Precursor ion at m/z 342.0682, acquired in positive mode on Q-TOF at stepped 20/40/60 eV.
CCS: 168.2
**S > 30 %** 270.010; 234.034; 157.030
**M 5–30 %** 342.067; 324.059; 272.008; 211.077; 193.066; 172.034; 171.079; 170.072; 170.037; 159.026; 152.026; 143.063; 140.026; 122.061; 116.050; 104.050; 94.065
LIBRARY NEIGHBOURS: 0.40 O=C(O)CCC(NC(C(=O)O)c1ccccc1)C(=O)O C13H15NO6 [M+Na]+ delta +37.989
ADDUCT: [M+H]+
NEUTRAL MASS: 341.0601
FORMULA: C14H16ClN3O3S
FRAGMENTS: 324.059 C14H15ClN3O2S+; 270.010 C10H9ClN3O2S+; 234.034 C10H8N3O2S+; 140.026 C7H7ClN+; 122.061 C7H8NO+; 104.050 C7H6N+; 94.065 C6H8N+
SMILES: O=S(=O)(Nc1cccc(CO)c1Cl)c1ccnn1C1CCC1
NAME: N-[2-chloro-3-(hydroxymethyl)phenyl]-1-cyclobutyl-1H-pyrazole-5-sulfonamide
